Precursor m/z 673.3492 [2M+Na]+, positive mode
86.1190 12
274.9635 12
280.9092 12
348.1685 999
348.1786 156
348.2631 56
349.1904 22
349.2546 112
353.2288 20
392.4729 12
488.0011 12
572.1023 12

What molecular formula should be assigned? C19H23N3O2
Calculated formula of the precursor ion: C38H46N6NaO4+
Which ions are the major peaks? 348.1685 C19H23N3NaO2+
Instrument: Bruker timsTOF Pro 2
CE: 20 eV
CCS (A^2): 273.4
